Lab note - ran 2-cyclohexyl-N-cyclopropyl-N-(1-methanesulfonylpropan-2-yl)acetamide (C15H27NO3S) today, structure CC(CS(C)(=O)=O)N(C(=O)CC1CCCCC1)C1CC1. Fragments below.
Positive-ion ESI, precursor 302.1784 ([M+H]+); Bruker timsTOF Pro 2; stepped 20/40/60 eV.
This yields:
strong (over 30%)	178.091
medium (5 to 30%)	97.102 125.097
weak (up to 5%)	84.082
